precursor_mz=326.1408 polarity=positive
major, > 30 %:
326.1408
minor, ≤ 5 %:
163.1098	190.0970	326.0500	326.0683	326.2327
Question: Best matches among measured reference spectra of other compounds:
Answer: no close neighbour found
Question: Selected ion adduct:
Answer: [M+H]+
Question: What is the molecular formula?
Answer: C17H16FN5O
Question: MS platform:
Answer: Orbitrap ID-X
Question: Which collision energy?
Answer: NCE 20
